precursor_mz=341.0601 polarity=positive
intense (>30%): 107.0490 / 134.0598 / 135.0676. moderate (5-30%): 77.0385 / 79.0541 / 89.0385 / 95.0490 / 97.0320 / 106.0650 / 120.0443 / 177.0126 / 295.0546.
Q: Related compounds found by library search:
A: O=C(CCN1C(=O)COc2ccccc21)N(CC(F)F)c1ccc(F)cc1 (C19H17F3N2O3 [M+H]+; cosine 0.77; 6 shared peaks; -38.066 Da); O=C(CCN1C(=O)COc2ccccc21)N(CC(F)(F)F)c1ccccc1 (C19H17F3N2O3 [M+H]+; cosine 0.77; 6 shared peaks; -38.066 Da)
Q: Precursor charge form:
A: [M+H]+
Q: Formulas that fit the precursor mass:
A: C14H13FN2O5S (-0.3 ppm), C10H9F5N6S (-0.4 ppm), C15H6F2N6O2 (+2.3 ppm); 61 CHNOPSFCl formulas within 5 ppm
Q: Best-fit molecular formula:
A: C14H13FN2O5S
Q: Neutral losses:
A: CH2O2 (formic acid (or H2O + CO)) to 295.0546
Q: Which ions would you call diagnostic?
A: 107.0490 = hydroxybenzyl, 77.0385 = phenyl
Q: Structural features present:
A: carboxylic acid; phenol; sulfonamide; benzene ring; pyridine; aryl fluoride
Q: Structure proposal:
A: O=C(O)C(Cc1ccc(O)cc1)NS(=O)(=O)c1cncc(F)c1
Q: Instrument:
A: Orbitrap ID-X, MSn scans merged into one pseudo-MS2
Q: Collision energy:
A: NCE 20/30/40/60 merged
